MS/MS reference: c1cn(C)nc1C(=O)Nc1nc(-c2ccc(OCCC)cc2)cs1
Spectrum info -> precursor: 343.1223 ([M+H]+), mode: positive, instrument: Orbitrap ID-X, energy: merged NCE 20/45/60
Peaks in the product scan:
- Major, over 30%: 109.039 [C5H5N2O+]; 127.050; 343.122 [C17H19N4O2S+]
- Minor, up to 5%: 54.034; 176.017 [C9H6NOS+]; 325.112 [C17H17N4OS+]
